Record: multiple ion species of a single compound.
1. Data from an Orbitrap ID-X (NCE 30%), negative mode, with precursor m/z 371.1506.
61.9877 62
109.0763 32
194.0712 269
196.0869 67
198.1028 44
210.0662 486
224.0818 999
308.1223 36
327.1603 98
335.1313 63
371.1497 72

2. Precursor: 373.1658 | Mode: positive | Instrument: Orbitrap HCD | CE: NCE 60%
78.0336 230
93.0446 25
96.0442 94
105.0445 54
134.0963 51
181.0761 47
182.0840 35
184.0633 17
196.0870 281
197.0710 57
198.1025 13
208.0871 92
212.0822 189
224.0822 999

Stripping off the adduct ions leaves 372.1579 from 371.1506 as [M-H]-; 372.1585 from 373.1658 as [M+H]+.
Question: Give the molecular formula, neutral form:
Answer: C22H20N4O2
Question: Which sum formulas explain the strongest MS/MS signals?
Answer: from the [M-H]- precursor, 327.1603 C21H19N4-; 224.0818 C13H10N3O-; 210.0662 C12H8N3O-; 196.0869 C12H10N3-; 194.0712 C12H8N3-
Question: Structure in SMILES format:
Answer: Cc1cccc(NC(=O)Cn2c(=O)n(-c3ccccc3)c3ncccc32)c1C
